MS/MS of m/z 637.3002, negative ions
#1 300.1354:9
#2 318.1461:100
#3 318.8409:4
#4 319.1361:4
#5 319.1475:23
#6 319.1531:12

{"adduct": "[2M-H]-", "formula": "C16H21N3O4", "smiles": "NC(=O)C1(O)CCCN(C(=O)c2cc3c([nH]c2=O)CCCC3)C1", "instrument": "Bruker timsTOF Pro 2", "collision_energy": "40 eV", "ccs": "240.5"}
